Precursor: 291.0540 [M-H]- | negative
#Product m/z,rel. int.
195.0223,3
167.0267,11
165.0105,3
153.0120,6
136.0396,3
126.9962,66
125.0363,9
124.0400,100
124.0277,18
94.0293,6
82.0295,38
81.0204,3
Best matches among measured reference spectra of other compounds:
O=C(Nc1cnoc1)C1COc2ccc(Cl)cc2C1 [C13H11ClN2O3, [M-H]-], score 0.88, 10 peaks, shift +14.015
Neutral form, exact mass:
292.0615
Formula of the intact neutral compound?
C14H13ClN2O3
What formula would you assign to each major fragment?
167.0267 C9H8ClO-; 126.9962 C6H4ClO-; 124.0400 C6H6NO2-; 124.0277 C5H4N2O2-; 82.0295 C4H4NO-
SMILES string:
Cc1oncc1NC(=O)C1COc2ccc(Cl)cc2C1
Name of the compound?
6-chloro-N-(5-methyl-1,2-oxazol-4-yl)-3,4-dihydro-2H-1-benzopyran-3-carboxamide
MS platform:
Bruker timsTOF Pro 2
Which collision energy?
40 eV
CCS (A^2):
188.7
